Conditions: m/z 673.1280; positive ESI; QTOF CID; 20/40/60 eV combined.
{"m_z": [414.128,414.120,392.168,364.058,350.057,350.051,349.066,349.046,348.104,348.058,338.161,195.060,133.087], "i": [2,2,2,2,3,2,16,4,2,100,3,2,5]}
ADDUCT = [2M+Na]+
NEUTRAL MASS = 325.0697
FORMULA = C14H13F2N3O2S
